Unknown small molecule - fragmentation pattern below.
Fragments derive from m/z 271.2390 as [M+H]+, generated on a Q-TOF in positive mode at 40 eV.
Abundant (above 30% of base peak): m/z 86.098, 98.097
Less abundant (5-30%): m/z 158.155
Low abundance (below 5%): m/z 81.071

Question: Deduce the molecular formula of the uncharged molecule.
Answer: C15H30N2O2
Question: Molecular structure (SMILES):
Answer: CCCOC1CCCN(C(=O)C(N)CC(C)C)CC1
